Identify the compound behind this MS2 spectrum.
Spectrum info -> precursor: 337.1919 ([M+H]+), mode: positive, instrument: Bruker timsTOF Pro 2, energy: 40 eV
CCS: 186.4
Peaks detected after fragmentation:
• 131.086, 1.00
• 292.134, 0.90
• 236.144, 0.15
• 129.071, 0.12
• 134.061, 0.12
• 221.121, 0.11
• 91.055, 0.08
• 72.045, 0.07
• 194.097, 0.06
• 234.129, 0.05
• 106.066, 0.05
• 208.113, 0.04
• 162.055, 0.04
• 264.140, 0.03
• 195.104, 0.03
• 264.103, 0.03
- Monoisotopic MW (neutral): 336.1838
- Elemental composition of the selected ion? C21H25N2O2+
- Main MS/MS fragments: 292.134 C19H18NO2+, 236.144 C17H18N+, 221.121 C16H15N+, 134.061 C8H8NO+, 131.086 C10H11+, 129.071 C10H9+, 91.055 C7H7+, 72.045 C3H6NO+
- Formula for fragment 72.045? C3H6NO+
- Mass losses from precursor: C2H7N (dimethylamine or ethylamine) to 292.134
- Do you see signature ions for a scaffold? 91.055 = benzyl/tropylium
- Suggest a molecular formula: C21H24N2O2
- rdbe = 11
- Notes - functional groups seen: amide; benzene ring
- Annotation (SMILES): Cc1ccc(C(=O)N(C)C)cc1NC(=O)C1CCCc2ccccc21
